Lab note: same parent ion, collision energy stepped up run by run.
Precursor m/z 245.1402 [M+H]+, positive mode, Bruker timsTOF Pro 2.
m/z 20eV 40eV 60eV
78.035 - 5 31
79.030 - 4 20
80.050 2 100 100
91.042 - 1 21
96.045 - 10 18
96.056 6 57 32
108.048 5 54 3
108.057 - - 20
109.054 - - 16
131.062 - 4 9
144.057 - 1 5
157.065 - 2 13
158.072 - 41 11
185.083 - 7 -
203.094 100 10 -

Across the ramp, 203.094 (C10H11N4O+) is the base peak at the low end and 80.050 (C5H6N+) at the high end.
fragments	203.094 C10H11N4O+, 108.057 C5H6N3+, 96.056 C4H6N3+, 96.045 C5H6NO+, 91.042 C6H5N+, 80.050 C5H6N+, 79.030 C4H3N2+, 78.035 C5H4N+
formula	C13H16N4O
smiles	CC(C)Oc1cc(CNc2ncccn2)ccn1
